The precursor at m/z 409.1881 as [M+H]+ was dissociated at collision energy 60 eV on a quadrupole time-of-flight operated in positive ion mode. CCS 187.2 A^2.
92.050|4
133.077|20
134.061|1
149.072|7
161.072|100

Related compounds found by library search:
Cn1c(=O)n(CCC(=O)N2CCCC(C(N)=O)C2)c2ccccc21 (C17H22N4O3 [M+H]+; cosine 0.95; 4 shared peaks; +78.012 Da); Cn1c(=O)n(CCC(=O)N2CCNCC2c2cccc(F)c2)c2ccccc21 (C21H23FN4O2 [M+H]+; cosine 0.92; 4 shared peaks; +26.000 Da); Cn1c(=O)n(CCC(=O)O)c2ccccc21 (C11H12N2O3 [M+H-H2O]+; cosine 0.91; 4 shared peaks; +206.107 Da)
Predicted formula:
C22H24N4O4
Suggested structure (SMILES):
CN(C)C(=O)C1CN(C(=O)CCn2c(=O)n(C)c3ccccc32)c2ccccc2O1
